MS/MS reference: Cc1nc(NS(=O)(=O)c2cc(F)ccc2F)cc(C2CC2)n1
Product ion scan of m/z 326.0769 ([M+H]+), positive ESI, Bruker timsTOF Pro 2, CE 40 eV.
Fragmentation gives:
mass abundance
80.049 44
81.057 61
107.061 64
108.069 75
122.084 33
148.088 31
149.095 100
326.078 32
CCS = 171.8
